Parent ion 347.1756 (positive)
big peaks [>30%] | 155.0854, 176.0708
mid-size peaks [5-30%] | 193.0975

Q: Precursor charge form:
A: [M+H]+
Q: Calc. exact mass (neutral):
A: 346.1681
Q: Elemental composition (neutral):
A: C22H22N2O2
Q: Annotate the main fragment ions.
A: 193.0975 C10H13N2O2+; 176.0708 C10H10NO2+; 155.0854 C12H11+
Q: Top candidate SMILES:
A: CC(=O)Nc1ccc(C)c(C(=O)NC(C)c2cccc3ccccc23)c1
Q: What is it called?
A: PLpro inhibitor
Q: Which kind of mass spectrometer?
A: Orbitrap ID-X
Q: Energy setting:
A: 20% (normalized)
